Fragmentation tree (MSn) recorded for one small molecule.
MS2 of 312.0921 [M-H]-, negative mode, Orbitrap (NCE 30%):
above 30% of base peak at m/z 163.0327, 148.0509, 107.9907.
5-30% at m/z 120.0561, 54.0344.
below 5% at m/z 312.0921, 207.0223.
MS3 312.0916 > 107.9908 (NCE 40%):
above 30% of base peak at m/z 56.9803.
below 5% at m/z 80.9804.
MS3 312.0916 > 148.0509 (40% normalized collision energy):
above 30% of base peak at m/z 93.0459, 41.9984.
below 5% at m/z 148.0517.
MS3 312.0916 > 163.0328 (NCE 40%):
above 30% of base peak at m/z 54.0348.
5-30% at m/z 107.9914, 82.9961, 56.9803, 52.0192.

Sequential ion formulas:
C15H14N5OS- -(C8H8N2S)-> C7H6N3O-
C15H14N5OS- -(C7H7N3O)-> C8H7N2S-
Q: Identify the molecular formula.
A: C15H15N5OS
Q: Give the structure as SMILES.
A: Cc1cc(CNC(=O)c2cc(-c3cccs3)nn2C)ncn1
